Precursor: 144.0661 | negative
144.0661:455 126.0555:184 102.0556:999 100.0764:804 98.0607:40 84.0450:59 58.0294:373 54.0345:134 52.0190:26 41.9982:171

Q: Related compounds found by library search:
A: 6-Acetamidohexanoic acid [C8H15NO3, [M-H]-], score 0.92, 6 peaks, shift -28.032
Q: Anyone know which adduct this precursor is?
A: [M-H]-
Q: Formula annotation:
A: C6H11NO3
Q: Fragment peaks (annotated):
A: 126.0555 C6H8NO2-; 102.0556 C4H8NO2-; 100.0764 C5H10NO-; 98.0607 C5H8NO-; 84.0450 C4H6NO-; 58.0294 C2H4NO-; 54.0345 C3H4N-; 41.9982 CNO-
Q: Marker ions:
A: 41.9982 = cyanate
Q: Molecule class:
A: Organic acids and derivatives > Carboxylic acids and derivatives > Amino acids, peptides, and analogues
Q: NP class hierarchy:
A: Fatty acids; Fatty Acids and Conjugates
Q: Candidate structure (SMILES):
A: CC(=O)NCCCC(=O)O
Q: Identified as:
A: 4-Acetamidobutyric acid
Q: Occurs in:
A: Homo sapiens
Q: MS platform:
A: Orbitrap ID-X
Q: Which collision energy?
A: stepped or merged NCE 20/30/60
